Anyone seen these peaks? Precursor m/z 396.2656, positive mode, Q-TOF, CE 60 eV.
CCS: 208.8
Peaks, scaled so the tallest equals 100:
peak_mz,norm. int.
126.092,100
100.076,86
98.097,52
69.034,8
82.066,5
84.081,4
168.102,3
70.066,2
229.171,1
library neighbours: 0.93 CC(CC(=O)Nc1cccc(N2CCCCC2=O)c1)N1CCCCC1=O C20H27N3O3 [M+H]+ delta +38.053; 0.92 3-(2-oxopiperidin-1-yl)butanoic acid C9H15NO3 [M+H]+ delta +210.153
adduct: [M+H]+
neutral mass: 395.2573
formula: C24H33N3O2
smiles: CCc1cccc2c(C3CCN(C(=O)CC(C)N4CCCCC4=O)CC3)c[nH]c12
